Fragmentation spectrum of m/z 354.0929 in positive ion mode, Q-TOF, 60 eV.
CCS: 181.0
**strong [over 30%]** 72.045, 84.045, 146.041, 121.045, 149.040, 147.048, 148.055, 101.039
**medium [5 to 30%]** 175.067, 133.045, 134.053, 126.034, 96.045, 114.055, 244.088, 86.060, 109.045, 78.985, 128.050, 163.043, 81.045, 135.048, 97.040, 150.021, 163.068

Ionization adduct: [M+H]+
If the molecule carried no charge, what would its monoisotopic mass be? 353.0846
Deduce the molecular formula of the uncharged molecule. C15H16FN3O4S
Precursor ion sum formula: C15H17FN3O4S+
SMILES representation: CS(=O)(=O)N1CCOC(c2nnc(C=Cc3ccc(F)cc3)o2)C1
